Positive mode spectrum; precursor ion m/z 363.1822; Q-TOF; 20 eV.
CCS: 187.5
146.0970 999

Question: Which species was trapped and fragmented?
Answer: [M+H]+
Question: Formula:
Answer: C21H22N4O2
Question: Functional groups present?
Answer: amide; tertiary amine; benzene ring
Question: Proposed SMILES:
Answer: O=C(Cc1noc(CN2CCc3ccccc3C2)n1)NCc1ccccc1
Question: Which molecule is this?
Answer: N-benzyl-2-{5-[(1,2,3,4-tetrahydroisoquinolin-2-yl)methyl]-1,2,4-oxadiazol-3-yl}acetamide
